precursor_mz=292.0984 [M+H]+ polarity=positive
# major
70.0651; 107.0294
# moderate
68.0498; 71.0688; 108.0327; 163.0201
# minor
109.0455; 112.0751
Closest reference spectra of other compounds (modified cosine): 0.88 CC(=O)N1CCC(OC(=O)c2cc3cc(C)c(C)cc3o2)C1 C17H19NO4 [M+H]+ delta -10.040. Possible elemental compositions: C15H14FNO4 (+1.5 ppm), C9H15FN5O3P (+5.0 ppm), C13H22ClNS2 (+10.0 ppm); 38 CHNOPSFCl formulas within 10 ppm. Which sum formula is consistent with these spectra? C15H14FNO4. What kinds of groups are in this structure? ester; amide; benzene ring; pyrrolidine; furan; aryl fluoride. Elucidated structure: CC(=O)N1CCC(OC(=O)c2cc3cc(F)ccc3o2)C1. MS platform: Bruker timsTOF Pro 2. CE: 60 eV. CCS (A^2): 173.6.
